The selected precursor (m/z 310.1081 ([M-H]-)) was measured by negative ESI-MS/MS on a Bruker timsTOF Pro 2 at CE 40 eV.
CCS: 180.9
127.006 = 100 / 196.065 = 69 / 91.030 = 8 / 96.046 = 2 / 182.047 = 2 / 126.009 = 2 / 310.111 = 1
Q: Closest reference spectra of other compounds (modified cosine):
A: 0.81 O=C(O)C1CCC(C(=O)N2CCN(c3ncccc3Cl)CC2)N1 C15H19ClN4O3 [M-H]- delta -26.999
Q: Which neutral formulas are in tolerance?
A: C16H19F2NOS (-0.5 ppm), C13H18ClN5O2 (+1.5 ppm), C19H18FNS (+3.1 ppm), C11H14F5N5 (-5.0 ppm); 41 CHNOPSFCl formulas within 10 ppm
Q: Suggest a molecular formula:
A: C13H18ClN5O2
Q: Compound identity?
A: {3-[4-(4-chloropyridin-2-yl)piperazin-1-yl]propanoyl}urea
Q: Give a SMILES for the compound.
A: NC(=O)NC(=O)CCN1CCN(c2cc(Cl)ccn2)CC1
